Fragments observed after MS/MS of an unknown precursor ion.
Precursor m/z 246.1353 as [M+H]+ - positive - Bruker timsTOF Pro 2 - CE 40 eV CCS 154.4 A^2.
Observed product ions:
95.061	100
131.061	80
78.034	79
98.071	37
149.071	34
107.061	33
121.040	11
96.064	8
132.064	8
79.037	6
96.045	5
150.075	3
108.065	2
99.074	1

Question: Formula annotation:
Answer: C12H15N5O
Question: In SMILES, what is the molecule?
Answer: Cc1nc(C)n(CCC(=O)Nc2ccccn2)n1
